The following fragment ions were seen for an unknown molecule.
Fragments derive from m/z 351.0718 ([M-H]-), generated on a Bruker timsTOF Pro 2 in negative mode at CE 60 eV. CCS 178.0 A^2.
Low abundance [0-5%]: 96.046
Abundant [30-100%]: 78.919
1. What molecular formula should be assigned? C16H21BrN2O2
2. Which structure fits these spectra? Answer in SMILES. Cc1ccc(Br)cc1C1(NC(=O)CC2CNCC2O)CC1
3. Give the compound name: rac-N-[1-(5-bromo-2-methylphenyl)cyclopropyl]-2-[(3R,4S)-4-hydroxypyrrolidin-3-yl]acetamide
